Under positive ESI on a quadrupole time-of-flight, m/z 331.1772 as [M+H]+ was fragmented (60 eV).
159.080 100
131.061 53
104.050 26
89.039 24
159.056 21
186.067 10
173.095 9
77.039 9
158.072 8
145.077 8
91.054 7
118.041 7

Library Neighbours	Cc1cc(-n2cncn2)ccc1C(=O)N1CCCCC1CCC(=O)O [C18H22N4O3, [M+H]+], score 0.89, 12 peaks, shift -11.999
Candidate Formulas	C17H22N4O3 (+2.2 ppm), C15H24F2N4S (+2.9 ppm), C17H30O2S2 (+3.6 ppm); 39 CHNOPSFCl formulas within 10 ppm
Formula	C17H22N4O3
Diagnostic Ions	77.039 = phenyl
Smiles	COCCC1COCCN1C(=O)c1ccc(-n2cncn2)c(C)c1
